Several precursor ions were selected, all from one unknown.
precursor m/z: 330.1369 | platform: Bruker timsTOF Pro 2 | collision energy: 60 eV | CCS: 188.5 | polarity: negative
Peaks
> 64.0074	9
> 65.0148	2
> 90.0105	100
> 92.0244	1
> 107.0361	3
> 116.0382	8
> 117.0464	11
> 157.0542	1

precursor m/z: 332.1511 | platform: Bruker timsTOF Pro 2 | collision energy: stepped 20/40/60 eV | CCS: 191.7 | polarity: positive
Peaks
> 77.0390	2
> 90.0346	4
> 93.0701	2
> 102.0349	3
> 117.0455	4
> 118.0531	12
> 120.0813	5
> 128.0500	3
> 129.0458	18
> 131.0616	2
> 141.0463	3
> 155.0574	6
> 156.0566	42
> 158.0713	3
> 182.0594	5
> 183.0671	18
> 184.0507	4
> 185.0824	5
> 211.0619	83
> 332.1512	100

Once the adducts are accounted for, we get 331.1442 from 330.1369 as [M-H]-; 331.1438 from 332.1511 as [M+H]+.
Formula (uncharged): C19H17N5O
Main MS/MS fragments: from the [M-H]- precursor, 90.0105 C4N3-; 64.0074 C3N2-
SMILES: CCc1ccc(NC(=O)c2ccc(-n3ncc(C#N)c3N)cc2)cc1
